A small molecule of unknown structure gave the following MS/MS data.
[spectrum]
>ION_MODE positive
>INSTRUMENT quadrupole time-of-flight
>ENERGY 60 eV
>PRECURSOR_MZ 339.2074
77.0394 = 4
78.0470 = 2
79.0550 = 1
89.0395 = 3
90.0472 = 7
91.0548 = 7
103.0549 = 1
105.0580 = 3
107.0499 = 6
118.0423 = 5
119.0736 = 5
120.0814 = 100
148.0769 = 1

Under [M+H]+, neutral M equals 339.2074 - 1.0073 = 338.2001 Da.
Formula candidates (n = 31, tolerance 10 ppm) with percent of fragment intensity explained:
C18H27FN2O3 -1.3 ppm, 100%
C21H26N2O2 +2.1 ppm, 100%
C14H23FN8O +6.6 ppm, 100%
C18H30N2O2S -7.9 ppm, 100%
Rather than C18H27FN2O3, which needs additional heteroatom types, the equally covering C21H26N2O2 is selected (+2.1 ppm, RDBE 10).
Can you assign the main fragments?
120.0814 C8H10N+, loss of C13H17NO2
118.0423 C8H6O+, loss of C13H21N2O
107.0499 C7H7O+, loss of C14H20N2O
91.0548 C7H7+, loss of C14H20N2O2; benzyl/tropylium
90.0472 C7H6+, loss of C14H21N2O2
Which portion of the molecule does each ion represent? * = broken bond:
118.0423 *Cc1ccc(C(*)=O)cc1
107.0499 *c1cccc(OC)c1
91.0548 *Cc1ccc(*)cc1
90.0472 *Cc1ccc(*)cc1
It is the C21H26N2O2 compound drawn as CNC(=O)c1ccc(CN2CCC(c3cccc(OC)c3)CC2)cc1.
